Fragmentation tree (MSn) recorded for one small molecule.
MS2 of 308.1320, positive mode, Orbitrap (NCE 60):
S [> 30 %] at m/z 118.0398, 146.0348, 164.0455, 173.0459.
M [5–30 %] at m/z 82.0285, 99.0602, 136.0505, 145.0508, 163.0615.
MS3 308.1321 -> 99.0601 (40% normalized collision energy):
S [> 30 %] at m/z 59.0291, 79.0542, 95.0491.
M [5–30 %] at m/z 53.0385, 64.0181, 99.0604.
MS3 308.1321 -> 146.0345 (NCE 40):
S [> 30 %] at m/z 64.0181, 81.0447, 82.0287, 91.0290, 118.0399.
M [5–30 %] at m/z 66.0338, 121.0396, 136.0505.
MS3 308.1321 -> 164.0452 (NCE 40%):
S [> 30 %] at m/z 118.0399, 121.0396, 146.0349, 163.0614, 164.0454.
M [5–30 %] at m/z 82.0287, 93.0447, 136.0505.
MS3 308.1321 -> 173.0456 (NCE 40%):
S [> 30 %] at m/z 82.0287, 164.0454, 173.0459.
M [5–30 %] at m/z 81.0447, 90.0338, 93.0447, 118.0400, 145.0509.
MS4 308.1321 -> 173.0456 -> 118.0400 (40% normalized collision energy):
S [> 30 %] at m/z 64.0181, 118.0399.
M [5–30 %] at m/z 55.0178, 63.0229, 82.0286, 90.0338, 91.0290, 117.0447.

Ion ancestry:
C14H16F2N5O+ -(C8H8FN5O)-> C6H8F+
C14H16F2N5O+ -(C6H11F2N)-> C8H5N4O+ -(C2HNO)-> C6H4N3+
Question: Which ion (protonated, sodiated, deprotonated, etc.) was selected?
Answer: [M+H]+
Question: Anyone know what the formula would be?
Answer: C14H15F2N5O
Question: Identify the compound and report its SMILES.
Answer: O=C(NC1CCC(F)(F)CC1)c1cccnc1-n1cncn1
